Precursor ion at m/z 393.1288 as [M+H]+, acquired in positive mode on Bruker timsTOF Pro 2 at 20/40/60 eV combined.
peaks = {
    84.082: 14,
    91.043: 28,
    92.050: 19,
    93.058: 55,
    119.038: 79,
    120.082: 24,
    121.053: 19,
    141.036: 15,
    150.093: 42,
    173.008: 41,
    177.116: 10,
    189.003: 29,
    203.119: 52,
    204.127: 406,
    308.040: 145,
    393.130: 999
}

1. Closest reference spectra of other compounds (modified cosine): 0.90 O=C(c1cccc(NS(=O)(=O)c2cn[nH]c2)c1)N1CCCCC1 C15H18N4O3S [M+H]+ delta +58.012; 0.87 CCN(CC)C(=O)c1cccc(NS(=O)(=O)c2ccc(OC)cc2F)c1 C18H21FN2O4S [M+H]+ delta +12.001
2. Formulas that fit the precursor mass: C9H17ClF4N10O (+1.0 ppm), C19H21FN2O4S (+2.3 ppm), C25H16F4 (+6.9 ppm), C18H24F3O2PS (+7.3 ppm); 160 CHNOPSFCl formulas within 10 ppm
3. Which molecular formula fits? C19H21FN2O4S
4. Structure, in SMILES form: COc1ccc(S(=O)(=O)Nc2cccc(C(=O)N3CCCCC3)c2)c(F)c1
